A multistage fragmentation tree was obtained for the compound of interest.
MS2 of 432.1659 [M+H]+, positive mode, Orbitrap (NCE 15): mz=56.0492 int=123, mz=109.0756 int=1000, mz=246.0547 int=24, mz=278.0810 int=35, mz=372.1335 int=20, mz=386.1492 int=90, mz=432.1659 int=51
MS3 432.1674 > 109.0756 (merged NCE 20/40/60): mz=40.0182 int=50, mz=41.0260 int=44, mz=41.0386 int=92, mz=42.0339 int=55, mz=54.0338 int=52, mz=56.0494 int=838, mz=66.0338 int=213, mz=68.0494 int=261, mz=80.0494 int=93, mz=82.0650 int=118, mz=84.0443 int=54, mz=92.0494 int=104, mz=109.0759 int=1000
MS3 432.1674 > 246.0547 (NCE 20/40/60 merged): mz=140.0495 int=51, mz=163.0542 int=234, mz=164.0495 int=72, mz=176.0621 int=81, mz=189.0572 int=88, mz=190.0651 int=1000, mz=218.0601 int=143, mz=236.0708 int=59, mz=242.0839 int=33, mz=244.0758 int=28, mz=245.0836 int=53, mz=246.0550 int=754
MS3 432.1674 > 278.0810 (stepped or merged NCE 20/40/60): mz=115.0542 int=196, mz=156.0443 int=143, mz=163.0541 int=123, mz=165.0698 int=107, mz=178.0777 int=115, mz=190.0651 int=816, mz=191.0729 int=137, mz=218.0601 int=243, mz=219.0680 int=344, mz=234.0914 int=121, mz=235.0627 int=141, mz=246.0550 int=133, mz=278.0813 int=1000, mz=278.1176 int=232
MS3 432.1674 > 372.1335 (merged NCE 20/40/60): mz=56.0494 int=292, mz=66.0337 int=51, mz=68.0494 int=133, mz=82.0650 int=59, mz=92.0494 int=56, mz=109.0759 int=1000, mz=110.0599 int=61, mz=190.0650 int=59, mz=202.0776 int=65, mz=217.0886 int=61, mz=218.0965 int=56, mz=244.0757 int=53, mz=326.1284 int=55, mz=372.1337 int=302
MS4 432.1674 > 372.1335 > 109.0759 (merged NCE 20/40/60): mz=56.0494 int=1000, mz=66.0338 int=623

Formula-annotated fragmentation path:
C23H22N5O4+ -(C7H14N4O2)-> C16H8NO2+
C23H22N5O4+ -(C6H10N4O)-> C17H12NO3+
C23H22N5O4+ -(CH4N2O)-> C22H18N3O3+
1. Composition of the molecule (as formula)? C23H21N5O4
2. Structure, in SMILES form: COC(=O)c1cccc(C#Cc2cccc(NC(=O)N3CCn4nnc(CO)c4C3)c2)c1
